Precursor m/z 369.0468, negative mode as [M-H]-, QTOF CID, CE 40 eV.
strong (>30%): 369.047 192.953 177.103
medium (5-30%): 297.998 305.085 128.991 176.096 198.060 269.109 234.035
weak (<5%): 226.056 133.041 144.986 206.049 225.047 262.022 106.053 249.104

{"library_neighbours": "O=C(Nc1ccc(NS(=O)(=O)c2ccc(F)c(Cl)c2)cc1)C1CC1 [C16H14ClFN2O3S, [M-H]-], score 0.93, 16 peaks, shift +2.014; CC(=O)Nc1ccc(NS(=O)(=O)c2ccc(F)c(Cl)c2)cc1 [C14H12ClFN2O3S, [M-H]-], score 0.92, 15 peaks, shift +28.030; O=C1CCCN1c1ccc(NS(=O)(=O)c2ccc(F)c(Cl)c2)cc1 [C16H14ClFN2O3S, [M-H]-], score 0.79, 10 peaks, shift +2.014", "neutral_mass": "370.0554", "candidate_formulas": "C15H13F3N4S2 (+1.9 ppm), C16H16ClFN2O3S (-3.6 ppm), C11H12FN8O2PS (+4.1 ppm), C12H9F3N8OS (-8.5 ppm); 179 CHNOPSFCl formulas within 10 ppm", "formula": "C16H16ClFN2O3S", "fragments": "226.056 C10H12NO3S-; 192.953 C6H3ClFO2S-; 177.103 C10H13N2O-; 176.096 C10H12N2O-; 133.041 C7H5N2O-; 128.991 C6H3ClF-", "groups": "amide; aniline nitrogen; sulfonamide; benzene ring; aryl fluoride; aryl chloride", "smiles": "CC(C)C(=O)Nc1ccc(NS(=O)(=O)c2ccc(F)c(Cl)c2)cc1"}
